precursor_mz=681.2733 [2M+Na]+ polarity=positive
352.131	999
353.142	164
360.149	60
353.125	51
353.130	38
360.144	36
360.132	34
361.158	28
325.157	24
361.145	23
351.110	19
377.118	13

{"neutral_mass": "329.1427", "formula": "C19H20FNO3", "instrument": "Bruker timsTOF Pro 2", "collision_energy": "40 eV", "ccs": "269.8"}
